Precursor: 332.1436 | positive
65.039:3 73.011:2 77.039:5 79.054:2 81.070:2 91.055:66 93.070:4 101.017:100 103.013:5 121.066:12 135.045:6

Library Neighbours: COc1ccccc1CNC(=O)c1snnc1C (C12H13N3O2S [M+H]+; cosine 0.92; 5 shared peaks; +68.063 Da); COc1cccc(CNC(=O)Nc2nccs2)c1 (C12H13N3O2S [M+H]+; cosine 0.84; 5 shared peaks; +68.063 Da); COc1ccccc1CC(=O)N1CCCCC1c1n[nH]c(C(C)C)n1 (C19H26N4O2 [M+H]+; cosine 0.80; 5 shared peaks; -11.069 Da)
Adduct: [M+H]+
Candidate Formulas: C14H19F6NO (-2.3 ppm), C17H21N3O2S (+2.6 ppm), C12H22ClN7S (+5.2 ppm), C14H25N3O2S2 (-7.5 ppm), C14H22F5NS (-9.0 ppm); 55 CHNOPSFCl formulas within 10 ppm
Formula: C17H21N3O2S
Rdbe: 9
Smiles: COc1ccccc1C1(CNC(=O)c2snnc2C)CCCC1
Instrument: Bruker timsTOF Pro 2
Collision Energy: 60 eV
Ccs: 177.8
